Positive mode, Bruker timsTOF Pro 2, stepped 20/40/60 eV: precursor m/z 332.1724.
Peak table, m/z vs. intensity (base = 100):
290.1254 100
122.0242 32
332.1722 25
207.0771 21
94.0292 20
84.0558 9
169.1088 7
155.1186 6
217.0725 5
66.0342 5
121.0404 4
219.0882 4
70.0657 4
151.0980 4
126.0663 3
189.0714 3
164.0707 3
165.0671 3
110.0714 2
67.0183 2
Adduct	[M+H]+
Candidate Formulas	C16H21N5O3 (+2.1 ppm), C15H26ClN3O3 (-3.5 ppm), C12H25F3N3O2P (+4.5 ppm), C11H27FN3O5P (-6.4 ppm), C13H27F2NO4S (+6.8 ppm); 35 CHNOPSFCl formulas within 10 ppm
Formula	C16H21N5O3
Precursor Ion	C16H22N5O3+
Fragments	290.1254 C13H16N5O3+, 207.0771 C10H11N2O3+, 122.0242 C6H4NO2+, 94.0292 C5H4NO+, 84.0558 C3H6N3+
Smiles	CC(C)Oc1cc(C(=O)N2CCOC(c3nncn3C)C2)ccn1
Name	2-(4-methyl-4H-1,2,4-triazol-3-yl)-4-[2-(propan-2-yloxy)pyridine-4-carbonyl]morpholine
